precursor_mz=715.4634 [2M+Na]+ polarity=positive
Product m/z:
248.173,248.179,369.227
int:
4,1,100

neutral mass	346.2369
formula	C19H30N4O2
smiles	Cc1cc(C)c(C(=O)N2CCN(CCNC(=O)C3CCCC3)CC2)[nH]1
instrument	Bruker timsTOF Pro 2
collision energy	40 eV
ccs	256.1
